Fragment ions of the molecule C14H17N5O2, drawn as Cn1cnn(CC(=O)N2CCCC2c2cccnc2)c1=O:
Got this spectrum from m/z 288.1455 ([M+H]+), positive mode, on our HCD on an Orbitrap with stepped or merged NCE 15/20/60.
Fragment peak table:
55.0289	8
112.0503	23	C4H6N3O+
115.0540	9	C9H7+
117.0571	23	C8H7N+
118.0649	4	C8H8N+
130.0649	26	C9H8N+
132.0805	15	C9H10N+
149.1070	2	C9H13N2+
288.1455	100	C14H18N5O2+
